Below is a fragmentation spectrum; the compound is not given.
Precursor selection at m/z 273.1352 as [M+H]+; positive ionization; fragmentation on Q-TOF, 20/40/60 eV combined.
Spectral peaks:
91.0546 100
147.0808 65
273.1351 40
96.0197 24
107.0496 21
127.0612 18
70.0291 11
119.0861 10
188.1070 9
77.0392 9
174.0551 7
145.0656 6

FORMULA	C14H16N4O2
SMILES	c1ccc2c(c1)OC(C(C)N(C)C(=O)c1c[nH]nn1)C2
